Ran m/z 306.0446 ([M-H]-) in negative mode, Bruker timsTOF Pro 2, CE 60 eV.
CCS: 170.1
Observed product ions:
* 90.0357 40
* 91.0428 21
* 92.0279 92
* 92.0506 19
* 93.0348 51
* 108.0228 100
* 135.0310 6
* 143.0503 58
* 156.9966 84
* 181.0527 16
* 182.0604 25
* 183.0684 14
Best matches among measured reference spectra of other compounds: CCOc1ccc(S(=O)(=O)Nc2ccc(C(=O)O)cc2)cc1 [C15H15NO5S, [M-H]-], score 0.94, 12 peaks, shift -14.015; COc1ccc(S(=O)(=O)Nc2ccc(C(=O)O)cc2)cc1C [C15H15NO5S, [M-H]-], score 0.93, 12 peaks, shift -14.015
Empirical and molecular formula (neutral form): C14H13NO5S
Main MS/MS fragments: 156.9966 C6H5O3S-, 93.0348 C6H5O-, 92.0279 C6H4O-, 91.0428 C6H5N-, 90.0357 C6H4N-
From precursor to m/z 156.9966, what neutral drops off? C8H7NO2
Chemical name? 4-(4-methoxybenzenesulfonamido)benzoic acid
Assigned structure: COc1ccc(S(=O)(=O)Nc2ccc(C(=O)O)cc2)cc1
